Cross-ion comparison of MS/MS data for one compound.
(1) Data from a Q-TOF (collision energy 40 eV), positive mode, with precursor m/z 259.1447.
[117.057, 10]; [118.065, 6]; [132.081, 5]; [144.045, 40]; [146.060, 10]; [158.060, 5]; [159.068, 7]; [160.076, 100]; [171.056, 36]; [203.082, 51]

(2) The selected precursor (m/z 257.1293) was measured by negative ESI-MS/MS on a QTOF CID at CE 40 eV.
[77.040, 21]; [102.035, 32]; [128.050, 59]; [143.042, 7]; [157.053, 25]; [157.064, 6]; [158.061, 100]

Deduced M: 258.1374 from 259.1447 as [M+H]+, 258.1366 from 257.1293 as [M-H]-.
Formula: C15H18N2O2
Fragments: from the [M-H]- precursor, 158.061 C10H8NO-; 157.053 C10H7NO-; 128.050 C9H6N-
Smiles: CCC(C)NC(=O)c1cc(=O)c2ccccc2n1C
